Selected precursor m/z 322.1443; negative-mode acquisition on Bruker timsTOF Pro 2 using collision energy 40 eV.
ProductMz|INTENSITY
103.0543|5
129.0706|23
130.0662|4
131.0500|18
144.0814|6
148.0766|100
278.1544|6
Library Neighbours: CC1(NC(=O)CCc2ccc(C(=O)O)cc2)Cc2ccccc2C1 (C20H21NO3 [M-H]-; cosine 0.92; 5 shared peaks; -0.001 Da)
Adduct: [M-H]-
Neutral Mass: 323.1521
Formula: C20H21NO3
Neutral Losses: CO2 (carbon dioxide) to 278.1544
Smiles: CC1Cc2ccccc2C1NC(=O)CCc1ccccc1C(=O)O
